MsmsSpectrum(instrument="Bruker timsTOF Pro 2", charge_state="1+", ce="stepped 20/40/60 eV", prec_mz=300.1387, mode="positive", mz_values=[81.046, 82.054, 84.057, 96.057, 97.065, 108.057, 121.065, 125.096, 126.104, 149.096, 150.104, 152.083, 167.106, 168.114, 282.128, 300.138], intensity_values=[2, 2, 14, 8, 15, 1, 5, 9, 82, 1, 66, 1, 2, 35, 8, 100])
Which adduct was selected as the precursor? [M+H]+
Which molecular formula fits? C13H21N3O3S
Report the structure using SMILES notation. CCCc1cc(NC(=O)CS(=O)(=O)C2CCCC2)n[nH]1
